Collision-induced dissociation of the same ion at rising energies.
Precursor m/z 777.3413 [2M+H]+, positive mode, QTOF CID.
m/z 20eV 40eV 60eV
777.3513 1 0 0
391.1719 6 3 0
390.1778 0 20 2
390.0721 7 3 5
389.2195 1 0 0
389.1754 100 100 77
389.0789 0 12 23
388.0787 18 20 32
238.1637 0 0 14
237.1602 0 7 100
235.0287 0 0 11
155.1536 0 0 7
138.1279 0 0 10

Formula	C20H25ClN4O2
Smiles	c1(CCC(=O)N2CCC3(CCNCC3)CC2)nc(-c2ccc(Cl)cc2)no1
